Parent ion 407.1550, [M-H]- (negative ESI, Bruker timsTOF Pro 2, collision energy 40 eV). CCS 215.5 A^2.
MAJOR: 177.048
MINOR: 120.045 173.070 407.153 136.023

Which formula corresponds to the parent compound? C22H24N4O2S. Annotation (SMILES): Cc1nc(-c2cc(C(=O)NC3CCN(C(=O)c4ccccc4)CC3)n(C)c2)cs1.
